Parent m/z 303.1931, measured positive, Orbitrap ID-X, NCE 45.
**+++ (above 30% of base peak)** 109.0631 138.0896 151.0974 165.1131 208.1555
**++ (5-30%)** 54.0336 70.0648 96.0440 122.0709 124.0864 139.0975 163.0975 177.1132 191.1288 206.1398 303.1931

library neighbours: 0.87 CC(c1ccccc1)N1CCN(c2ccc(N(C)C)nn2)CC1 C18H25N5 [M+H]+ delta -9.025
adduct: [M+H]+
formula: C15H22N6O
smiles: Cc1oncc1CN1CCN(c2ccc(N(C)C)nn2)CC1
